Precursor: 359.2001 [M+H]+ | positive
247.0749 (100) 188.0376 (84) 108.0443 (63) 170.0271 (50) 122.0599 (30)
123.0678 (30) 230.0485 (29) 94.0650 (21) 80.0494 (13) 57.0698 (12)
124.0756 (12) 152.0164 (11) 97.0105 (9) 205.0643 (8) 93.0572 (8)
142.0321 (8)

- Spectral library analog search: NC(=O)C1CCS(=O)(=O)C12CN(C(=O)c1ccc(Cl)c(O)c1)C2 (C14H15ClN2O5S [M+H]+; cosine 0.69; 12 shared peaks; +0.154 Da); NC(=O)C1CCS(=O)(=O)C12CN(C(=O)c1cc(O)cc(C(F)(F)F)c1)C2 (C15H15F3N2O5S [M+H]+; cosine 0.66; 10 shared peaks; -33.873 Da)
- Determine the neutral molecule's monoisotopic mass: 358.1926
- Formula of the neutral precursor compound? C17H30N2O4S
- Which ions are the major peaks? 247.0749 C9H15N2O4S+, 230.0485 C9H12NO4S+, 188.0376 C7H10NO3S+, 170.0271 C7H8NO2S+, 123.0678 C7H9NO+, 122.0599 C7H8NO+, 108.0443 C6H6NO+, 94.0650 C6H8N+
- Top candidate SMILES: CC(=O)N1CC2(C1)C(C(=O)NC(C)(C)CC(C)(C)C)CCS2(=O)=O
- Instrument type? Orbitrap ID-X, MSn scans merged into one pseudo-MS2
- Collision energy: stepped or merged NCE 20/30/40/60
